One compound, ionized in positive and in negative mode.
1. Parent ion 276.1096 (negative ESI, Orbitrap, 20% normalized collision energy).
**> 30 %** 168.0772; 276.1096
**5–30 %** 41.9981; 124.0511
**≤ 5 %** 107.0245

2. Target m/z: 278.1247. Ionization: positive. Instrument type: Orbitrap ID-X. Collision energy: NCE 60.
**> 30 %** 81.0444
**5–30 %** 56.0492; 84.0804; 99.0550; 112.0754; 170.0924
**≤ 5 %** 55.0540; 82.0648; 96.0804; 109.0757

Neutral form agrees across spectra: 277.1169 from 276.1096 as [M-H]-; 277.1174 from 278.1247 as [M+H]+.
Q: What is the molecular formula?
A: C12H15N5O3
Q: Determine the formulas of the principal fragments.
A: from the [M-H]- precursor, 168.0772 C7H10N3O2-; 124.0511 C5H6N3O-; 41.9981 CNO-
Q: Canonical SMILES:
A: O=C(Cc1ccn[nH]1)N1CCC(c2n[nH]c(=O)o2)CC1
